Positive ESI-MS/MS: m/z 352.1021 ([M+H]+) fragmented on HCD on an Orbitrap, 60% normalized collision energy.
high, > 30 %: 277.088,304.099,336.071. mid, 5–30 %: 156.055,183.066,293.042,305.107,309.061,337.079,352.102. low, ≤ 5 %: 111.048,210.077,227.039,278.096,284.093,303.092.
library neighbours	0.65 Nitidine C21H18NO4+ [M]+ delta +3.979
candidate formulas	C16H16F2N3O2P (0.0 ppm), C9H18Cl2F3N7 (-1.3 ppm), C18H14FN5S (-1.6 ppm); 47 CHNOPSFCl formulas within 5 ppm
formula	C18H14FN5S
precursor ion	C18H15FN5S+
smiles	CSc1nn(-c2ccccc2)c2ncnc(Nc3ccc(F)cc3)c12
